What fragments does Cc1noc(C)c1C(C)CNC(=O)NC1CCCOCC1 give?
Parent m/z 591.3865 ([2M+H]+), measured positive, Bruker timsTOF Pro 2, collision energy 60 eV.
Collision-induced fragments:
dominant [>30%]:
81.0702 [C6H9+]	99.0804 [C6H11O+]	116.1075 [C6H14NO+]	138.0914 [C8H12NO+]	181.0968 [C9H13N2O2+]
intermediate [5-30%]:
79.0540 [C6H7+]	155.1184 [C8H15N2O+]	296.1962 [C15H26N3O3+]
